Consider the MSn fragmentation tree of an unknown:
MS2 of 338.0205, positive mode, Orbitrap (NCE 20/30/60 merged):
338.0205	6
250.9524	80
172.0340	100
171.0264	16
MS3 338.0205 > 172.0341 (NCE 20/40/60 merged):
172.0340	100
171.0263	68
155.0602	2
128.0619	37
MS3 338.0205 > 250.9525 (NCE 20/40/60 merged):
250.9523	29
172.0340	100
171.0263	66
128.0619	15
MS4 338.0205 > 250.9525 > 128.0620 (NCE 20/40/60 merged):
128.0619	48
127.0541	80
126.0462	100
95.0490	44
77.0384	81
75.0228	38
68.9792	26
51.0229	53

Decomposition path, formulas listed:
C15H17BrNOS+ -(C4H9BrNO)-> C11H8S+
C15H17BrNOS+ -(C4H9NO)-> C11H8BrS+
What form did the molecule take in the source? [M+H]+. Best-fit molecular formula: C15H16BrNOS. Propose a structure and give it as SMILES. Brc1cc(CN2CCOCC2)c(-c2ccccc2)s1.
